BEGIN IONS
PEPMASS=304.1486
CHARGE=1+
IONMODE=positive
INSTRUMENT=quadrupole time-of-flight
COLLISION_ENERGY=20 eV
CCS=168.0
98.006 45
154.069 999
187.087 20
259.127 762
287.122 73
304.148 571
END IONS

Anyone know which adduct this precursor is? [M+H]+. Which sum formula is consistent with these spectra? C16H21N3OS. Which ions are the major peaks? 287.122 C16H19N2OS+, 259.127 C15H19N2S+, 154.069 C8H12NS+. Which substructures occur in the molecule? amide; aniline nitrogen; benzene ring; thiazole. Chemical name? 2-(4-{[(2-tert-butyl-1,3-thiazol-4-yl)methyl]amino}phenyl)acetamide. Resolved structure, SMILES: CC(C)(C)c1nc(CNc2ccc(CC(N)=O)cc2)cs1.
